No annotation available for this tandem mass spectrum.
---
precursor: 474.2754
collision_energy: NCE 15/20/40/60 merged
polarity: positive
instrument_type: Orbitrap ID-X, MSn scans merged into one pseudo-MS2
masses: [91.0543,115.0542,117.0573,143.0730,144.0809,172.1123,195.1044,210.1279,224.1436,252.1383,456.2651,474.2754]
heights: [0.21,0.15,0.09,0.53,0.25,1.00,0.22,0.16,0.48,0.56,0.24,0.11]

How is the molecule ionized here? [M+H]+
Formula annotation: C29H35N3O3
Putative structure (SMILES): CCc1cccc2c3c([nH]c12)C(CC)(CC(=O)NCC1CC(=O)N(Cc2ccccc2)C1)OCC3
